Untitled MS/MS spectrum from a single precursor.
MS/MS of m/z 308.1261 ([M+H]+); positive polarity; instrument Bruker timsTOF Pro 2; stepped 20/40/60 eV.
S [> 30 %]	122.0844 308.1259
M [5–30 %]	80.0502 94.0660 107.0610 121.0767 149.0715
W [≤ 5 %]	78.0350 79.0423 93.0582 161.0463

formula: C15H13N7O
smiles: CN(C)c1cc(-c2nc(-c3cnc4cnccn34)no2)ccn1
